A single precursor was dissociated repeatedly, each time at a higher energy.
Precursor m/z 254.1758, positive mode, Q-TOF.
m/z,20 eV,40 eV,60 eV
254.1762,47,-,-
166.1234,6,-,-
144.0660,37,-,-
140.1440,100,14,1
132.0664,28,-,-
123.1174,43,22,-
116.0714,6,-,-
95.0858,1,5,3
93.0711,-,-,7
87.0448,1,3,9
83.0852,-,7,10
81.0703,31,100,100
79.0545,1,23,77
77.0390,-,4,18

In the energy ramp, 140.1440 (C9H18N+) starts as the base peak and 81.0703 (C6H9+) ends as it.
adduct	[M+H]+
fragments	144.0660 C6H10NO3+; 140.1440 C9H18N+; 132.0664 C5H10NO3+; 123.1174 C9H15+; 81.0703 C6H9+; 79.0545 C6H7+; 77.0390 C6H5+
formula	C14H23NO3
smiles	O=C(NC1CC1C1CCCCC1)C1(O)CCOC1
name	N-[(1R,2S)-2-cyclohexylcyclopropyl]-3-hydroxyoxolane-3-carboxamide
